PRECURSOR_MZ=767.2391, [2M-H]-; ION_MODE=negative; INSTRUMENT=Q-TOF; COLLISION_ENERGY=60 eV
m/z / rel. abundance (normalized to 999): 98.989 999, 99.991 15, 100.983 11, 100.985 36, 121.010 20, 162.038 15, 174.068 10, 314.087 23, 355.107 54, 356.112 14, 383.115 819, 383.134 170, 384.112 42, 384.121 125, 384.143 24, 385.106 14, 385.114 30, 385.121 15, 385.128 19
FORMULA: C17H19F3N4OS
SMILES: O=C(NC1CCCC(C(F)(F)F)C1)c1ccc(CSc2nnc[nH]2)cc1
